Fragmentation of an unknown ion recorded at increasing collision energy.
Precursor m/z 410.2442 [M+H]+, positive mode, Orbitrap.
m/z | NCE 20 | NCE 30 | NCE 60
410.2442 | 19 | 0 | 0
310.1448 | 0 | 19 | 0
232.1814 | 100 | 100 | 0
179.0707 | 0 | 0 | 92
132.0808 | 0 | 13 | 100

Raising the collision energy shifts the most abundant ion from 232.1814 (C14H22N3+) to 132.0808 (C9H10N+).
Question: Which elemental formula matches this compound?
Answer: C24H31N3O3
Question: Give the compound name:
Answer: Onalespib
Question: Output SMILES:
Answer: CC(C)c1cc(C(=O)N2Cc3ccc(CN4CCN(C)CC4)cc3C2)c(O)cc1O
